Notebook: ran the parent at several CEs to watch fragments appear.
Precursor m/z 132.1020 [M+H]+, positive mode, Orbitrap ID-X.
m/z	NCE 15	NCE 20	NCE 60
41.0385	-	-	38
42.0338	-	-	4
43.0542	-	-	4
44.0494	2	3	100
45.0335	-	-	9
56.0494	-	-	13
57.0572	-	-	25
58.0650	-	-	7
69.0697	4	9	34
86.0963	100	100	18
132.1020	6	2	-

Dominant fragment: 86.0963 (C5H12N+) at low energy, 44.0494 (C2H6N+) at high energy.
{"fragments": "86.0963 C5H12N+, 69.0697 C5H9+, 57.0572 C3H7N+, 56.0494 C3H6N+, 44.0494 C2H6N+, 41.0385 C3H5+", "formula": "C6H13NO2", "smiles": "CCC(C)C(N)C(=O)O"}
